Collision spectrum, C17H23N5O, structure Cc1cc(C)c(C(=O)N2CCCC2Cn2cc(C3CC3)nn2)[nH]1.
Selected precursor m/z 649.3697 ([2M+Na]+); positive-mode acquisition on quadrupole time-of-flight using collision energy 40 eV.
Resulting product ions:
n,m/z (Th),rel. int.,assignment
1,159.0921,2,C10H11N2+
2,187.1209,7,C10H16N2Na+
3,215.1270,47,C10H16N4Na+
4,280.1427,3,
5,336.1802,100,C17H23N5NaO+
Collision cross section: 247.8
